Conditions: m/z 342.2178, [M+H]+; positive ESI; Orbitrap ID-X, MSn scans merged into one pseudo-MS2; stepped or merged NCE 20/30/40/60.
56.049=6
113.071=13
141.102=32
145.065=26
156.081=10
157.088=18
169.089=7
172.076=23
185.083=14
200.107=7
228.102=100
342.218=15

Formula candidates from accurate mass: C11H29FN7O2P (+0.3 ppm), C20H27N3O2 (+0.6 ppm), C15H28ClN7 (+3.1 ppm), C10H28FN9OS (-4.8 ppm); 15 CHNOPSFCl formulas within 5 ppm
Provide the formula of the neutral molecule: C20H27N3O2
The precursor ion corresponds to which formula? C20H28N3O2+
What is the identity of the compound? 1-[1-ETHYL-4-(4-METHOXYPHENYL)-1H-PYRROLE-2-CARBONYL]-4-METHYL-1,4-DIAZEPANE
Inferred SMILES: CCn1cc(-c2ccc(OC)cc2)cc1C(=O)N1CCCN(C)CC1
